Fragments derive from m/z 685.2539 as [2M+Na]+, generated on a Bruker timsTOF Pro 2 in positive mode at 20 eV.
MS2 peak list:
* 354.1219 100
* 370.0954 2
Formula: C20H17N3O2
Fragments: 354.1219 C20H17N3NaO2+
